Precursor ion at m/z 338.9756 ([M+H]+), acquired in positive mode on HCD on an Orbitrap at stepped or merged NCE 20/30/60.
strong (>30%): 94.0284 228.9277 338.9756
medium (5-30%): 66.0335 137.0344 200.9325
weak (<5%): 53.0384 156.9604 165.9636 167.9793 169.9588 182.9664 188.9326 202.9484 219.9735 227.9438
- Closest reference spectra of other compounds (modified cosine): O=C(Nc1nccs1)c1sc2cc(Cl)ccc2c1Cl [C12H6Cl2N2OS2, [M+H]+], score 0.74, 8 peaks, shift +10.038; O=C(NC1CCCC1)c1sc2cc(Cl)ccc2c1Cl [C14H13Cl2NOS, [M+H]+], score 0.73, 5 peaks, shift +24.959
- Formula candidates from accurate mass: C14H8Cl2N2O2S (-0.1 ppm), C11H2F4O8 (-0.8 ppm), C9H11Cl2F2O5P (-1.8 ppm), C12H4ClFN4O3S (+1.9 ppm); 54 CHNOPSFCl formulas within 5 ppm
- Formula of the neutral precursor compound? C14H8Cl2N2O2S
- Precursor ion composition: C14H9Cl2N2O2S+
- Give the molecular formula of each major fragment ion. 228.9277 C9H3Cl2OS+, 200.9325 C8H3Cl2S+, 94.0284 C5H4NO+
- Compound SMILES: O=C(NN=Cc1ccoc1)c1sc2cccc(Cl)c2c1Cl
